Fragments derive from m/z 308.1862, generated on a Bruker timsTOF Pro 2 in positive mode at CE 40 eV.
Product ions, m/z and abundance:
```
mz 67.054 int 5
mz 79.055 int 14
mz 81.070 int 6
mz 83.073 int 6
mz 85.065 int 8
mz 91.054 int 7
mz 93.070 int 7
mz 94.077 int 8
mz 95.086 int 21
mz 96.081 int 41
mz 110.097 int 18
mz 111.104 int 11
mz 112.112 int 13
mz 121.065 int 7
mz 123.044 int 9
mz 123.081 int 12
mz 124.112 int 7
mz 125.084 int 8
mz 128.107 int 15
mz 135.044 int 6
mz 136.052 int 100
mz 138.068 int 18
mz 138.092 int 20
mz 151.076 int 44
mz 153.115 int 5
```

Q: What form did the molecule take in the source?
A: [M+H]+
Q: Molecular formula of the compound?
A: C17H25NO4
Q: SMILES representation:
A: COc1cc(C)ccc1OCC(=O)N1CCCC(C)(O)CC1
Q: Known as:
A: 1-(4-hydroxy-4-methylazepan-1-yl)-2-(2-methoxy-4-methylphenoxy)ethan-1-one
